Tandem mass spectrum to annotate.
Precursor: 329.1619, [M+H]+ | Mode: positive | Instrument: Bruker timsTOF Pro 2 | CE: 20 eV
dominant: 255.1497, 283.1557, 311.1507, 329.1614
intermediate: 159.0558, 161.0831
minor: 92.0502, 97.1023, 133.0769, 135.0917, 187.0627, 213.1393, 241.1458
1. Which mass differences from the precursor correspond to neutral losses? H2O (water) to 311.1507, CH2O2 (formic acid (or H2O + CO)) to 283.1557
2. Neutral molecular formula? C17H20N4O3
3. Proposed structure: C1CCC(CC(=O)Nc2cccc(-n3ccnn3)c2)(C(=O)O)CC1
